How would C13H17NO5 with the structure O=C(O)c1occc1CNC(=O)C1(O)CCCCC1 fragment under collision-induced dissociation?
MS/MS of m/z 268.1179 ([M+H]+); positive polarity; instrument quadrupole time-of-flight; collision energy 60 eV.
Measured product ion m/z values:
BEGIN PEAKS
m/z: 77.039; Int: 9.8 (C6H5+),
m/z: 79.019; Int: 3.3 (C5H3O+),
m/z: 79.055; Int: 46.0 (C6H7+),
m/z: 81.035; Int: 4.3 (C5H5O+),
m/z: 81.071; Int: 75.9 (C6H9+),
m/z: 95.014; Int: 2.0 (C5H3O2+),
m/z: 96.044; Int: 2.9 (C5H6NO+),
m/z: 97.029; Int: 69.0 (C5H5O2+),
m/z: 99.081; Int: 4.5 (C6H11O+),
m/z: 118.031; Int: 2.6,
m/z: 123.008; Int: 13.5 (C6H3O3+),
m/z: 124.039; Int: 8.1 (C6H6NO2+),
m/z: 125.024; Int: 100.0 (C6H5O3+)
END PEAKS
Ion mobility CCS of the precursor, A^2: 158.8
